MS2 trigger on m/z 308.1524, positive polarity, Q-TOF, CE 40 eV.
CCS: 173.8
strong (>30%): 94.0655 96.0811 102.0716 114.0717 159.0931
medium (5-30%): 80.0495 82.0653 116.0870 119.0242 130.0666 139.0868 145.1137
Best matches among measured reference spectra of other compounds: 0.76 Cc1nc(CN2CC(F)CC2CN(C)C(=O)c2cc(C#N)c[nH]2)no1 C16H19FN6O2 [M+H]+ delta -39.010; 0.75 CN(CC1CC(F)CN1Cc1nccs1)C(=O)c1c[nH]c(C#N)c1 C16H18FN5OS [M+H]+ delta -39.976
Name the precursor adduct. [M+H]+
What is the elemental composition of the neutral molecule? C14H18FN5O2
Annotated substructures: amide; tertiary amine; nitrile; pyrrolidine
Which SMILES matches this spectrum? CN(CC1CC(F)CN1CC(N)=O)C(=O)c1cc(C#N)c[nH]1
